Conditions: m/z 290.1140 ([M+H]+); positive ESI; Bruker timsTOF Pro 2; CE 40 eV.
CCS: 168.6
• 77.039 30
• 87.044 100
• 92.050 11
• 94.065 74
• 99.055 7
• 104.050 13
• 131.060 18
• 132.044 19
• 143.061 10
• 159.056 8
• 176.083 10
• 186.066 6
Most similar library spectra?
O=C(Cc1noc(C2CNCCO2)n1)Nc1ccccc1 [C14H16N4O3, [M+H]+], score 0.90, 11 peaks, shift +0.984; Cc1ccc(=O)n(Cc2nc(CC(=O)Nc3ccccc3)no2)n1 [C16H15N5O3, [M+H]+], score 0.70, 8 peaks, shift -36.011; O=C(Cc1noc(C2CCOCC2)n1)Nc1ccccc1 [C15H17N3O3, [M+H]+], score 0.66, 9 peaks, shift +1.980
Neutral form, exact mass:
289.1063
Candidate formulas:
C14H15N3O4 (+1.6 ppm), C10H22F2NO2PS (-3.4 ppm), C13H20ClNO4 (-4.7 ppm), C8H17F2N3O6 (-6.3 ppm), C8H20ClN3O6 (+9.2 ppm); 32 CHNOPSFCl formulas within 10 ppm
Suggest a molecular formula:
C14H15N3O4
Product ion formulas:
132.044 C8H6NO+; 104.050 C7H6N+; 94.065 C6H8N+; 87.044 C4H7O2+; 77.039 C6H5+
Which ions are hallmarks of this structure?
77.039 = phenyl
Name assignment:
2-[5-(1,4-dioxan-2-yl)-1,2,4-oxadiazol-3-yl]-N-phenylacetamide
Q: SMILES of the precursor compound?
O=C(Cc1noc(C2COCCO2)n1)Nc1ccccc1
